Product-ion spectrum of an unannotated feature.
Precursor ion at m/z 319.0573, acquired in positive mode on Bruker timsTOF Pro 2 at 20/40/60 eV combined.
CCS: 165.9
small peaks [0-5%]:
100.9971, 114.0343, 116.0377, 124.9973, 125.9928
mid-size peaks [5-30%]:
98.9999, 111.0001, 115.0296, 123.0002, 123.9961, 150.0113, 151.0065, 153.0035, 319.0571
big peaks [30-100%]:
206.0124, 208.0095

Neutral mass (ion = [M+H]+): 319.0573 - 1.0073 = 318.0500 Da.
Elemental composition C12H10ClF3N4O (+1.6 ppm, RDBE 8), picked from 87 formulas within 10 ppm.
Subformula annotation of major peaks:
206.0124 C9H5ClN3O+, loss of C3H6F3N
111.0001 C6H4Cl+, loss of C6H7F3N4O
Best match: 2-(3-chlorophenyl)-N-methyl-N-(2,2,2-trifluoroethyl)-2H-1,2,3-triazole-4-carboxamide (C12H10ClF3N4O), SMILES Clc1cccc(-n2ncc(C(=O)N(C)CC(F)(F)F)n2)c1
